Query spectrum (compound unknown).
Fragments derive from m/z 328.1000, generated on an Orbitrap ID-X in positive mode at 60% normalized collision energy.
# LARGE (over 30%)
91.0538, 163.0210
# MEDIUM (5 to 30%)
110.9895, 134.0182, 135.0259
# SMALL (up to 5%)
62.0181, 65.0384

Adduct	[M+H]+
Formula	C18H17NO3S
Smiles	Cc1ccccc1OCC(=O)NCc1ccc(-c2cccs2)o1
